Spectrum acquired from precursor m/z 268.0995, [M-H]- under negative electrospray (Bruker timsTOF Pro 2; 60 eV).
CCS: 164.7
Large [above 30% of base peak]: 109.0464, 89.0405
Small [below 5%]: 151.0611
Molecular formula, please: C13H16FNO4
Which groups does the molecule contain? carboxylic acid, amide, methoxy, benzene ring, aryl fluoride
Structure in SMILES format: COCC(C)(NC(=O)c1cc(C)cc(F)c1)C(=O)O
What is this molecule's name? 2-[(3-fluoro-5-methylphenyl)formamido]-3-methoxy-2-methylpropanoic acid
